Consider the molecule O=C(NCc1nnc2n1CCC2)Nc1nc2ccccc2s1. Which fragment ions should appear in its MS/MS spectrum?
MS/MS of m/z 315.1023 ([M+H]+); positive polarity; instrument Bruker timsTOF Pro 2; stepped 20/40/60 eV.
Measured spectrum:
over 30%: [165.0782	122.0722]
5 to 30%: [151.0330	139.0987	177.0124]
up to 5%: [110.0721	150.0015]
CCS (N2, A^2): 176.9
